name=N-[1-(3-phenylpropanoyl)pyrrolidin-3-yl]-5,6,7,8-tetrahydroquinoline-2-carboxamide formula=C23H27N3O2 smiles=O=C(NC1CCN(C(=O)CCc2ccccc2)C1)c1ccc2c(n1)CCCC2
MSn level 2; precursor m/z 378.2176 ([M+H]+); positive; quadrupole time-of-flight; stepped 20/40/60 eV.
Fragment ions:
> 70.066 7 C4H8N+
> 79.055 2 C6H7+
> 91.055 7 C7H7+
> 105.070 24 C8H9+
> 115.055 3 C9H7+
> 117.058 6 C8H7N+
> 132.081 58 C9H10N+
> 150.092 3 C9H12NO+
> 159.092 3 C10H11N2+
> 160.076 13 C10H10NO+
> 177.103 2 C10H13N2O+
> 200.119 13 C12H14N3+
> 217.134 6 C13H17N2O+
> 229.135 8 C14H17N2O+
> 246.160 80 C14H20N3O+
> 378.219 100 C23H28N3O2+
Collision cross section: 185.9
